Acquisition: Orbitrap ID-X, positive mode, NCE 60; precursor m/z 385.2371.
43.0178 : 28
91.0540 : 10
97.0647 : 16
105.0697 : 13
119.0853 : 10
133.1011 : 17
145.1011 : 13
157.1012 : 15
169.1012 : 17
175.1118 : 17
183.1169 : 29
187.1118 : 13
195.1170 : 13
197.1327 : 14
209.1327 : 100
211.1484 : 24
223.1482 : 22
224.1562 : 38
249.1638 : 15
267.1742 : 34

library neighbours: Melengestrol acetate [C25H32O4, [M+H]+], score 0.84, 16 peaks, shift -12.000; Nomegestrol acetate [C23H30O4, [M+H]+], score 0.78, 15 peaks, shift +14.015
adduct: [M+H]+
candidate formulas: C14H30F2N6O4 (+0.4 ppm), C24H32O4 (-0.6 ppm), C19H35F3O2S (-3.0 ppm); 23 CHNOPSFCl formulas within 5 ppm
formula: C24H32O4
class: Pregnane steroids
name: Megestrol acetate
smiles: CC(=O)OC1(C(C)=O)CCC2C3C=C(C)C4=CC(=O)CCC4(C)C3CCC21C
